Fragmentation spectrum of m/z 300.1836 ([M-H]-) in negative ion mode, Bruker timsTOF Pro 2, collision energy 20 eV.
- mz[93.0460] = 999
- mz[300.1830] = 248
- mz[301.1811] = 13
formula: C16H23N5O
precursor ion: C16H22N5O-
groups: urea, pyridine, pyrazole
smiles: Cc1nn(C(C)(C)C)cc1C(C)NC(=O)Nc1cccnc1
